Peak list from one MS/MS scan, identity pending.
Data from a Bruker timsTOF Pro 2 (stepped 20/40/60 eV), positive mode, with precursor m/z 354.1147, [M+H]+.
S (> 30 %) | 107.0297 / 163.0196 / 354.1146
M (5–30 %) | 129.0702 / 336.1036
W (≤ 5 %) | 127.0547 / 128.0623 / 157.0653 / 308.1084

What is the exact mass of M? 353.1063. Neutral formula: C20H16FNO4. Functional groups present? carboxylic acid; amide; benzene ring; pyrrolidine; furan; aryl fluoride. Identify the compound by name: (3S,4R)-1-(7-fluoro-1-benzofuran-2-carbonyl)-4-phenylpyrrolidine-3-carboxylic acid. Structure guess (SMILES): c12oc(C(=O)N3CC(C(=O)O)C(c4ccccc4)C3)cc1cccc2F.
